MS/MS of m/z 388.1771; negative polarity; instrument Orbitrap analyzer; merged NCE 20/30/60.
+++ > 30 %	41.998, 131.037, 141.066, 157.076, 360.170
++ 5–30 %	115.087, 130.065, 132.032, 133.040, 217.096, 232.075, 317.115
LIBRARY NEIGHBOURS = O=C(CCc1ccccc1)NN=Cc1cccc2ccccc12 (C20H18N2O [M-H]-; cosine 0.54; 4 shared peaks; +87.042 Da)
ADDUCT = [M-H]-
CANDIDATE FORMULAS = C22H31NOS2 (-0.8 ppm), C15H33Cl2N3O4 (-1.1 ppm), C22H23N5O2 (-2.1 ppm), C16H27F4NO5 (+4.7 ppm); 40 CHNOPSFCl formulas within 5 ppm
FORMULA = C22H23N5O2
DIAGNOSTIC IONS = 41.998 = cyanate
GROUPS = amide; benzene ring; indole
NAME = EiM07-17983
SMILES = CC(C)C(C(=O)NCCc1c[nH]c2ccccc12)n1nnc2ccccc2c1=O
